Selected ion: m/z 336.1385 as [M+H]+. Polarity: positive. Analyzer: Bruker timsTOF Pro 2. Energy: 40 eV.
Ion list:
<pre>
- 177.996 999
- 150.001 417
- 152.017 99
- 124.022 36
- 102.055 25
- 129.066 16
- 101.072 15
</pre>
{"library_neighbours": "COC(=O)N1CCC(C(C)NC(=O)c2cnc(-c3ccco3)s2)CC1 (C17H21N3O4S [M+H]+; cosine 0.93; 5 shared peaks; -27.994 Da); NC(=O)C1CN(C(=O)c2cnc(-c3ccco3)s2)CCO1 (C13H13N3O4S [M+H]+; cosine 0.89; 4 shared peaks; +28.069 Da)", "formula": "C16H21N3O3S", "smiles": "CCN(CC(=O)NC(C)(C)C)C(=O)c1cnc(-c2ccco2)s1"}
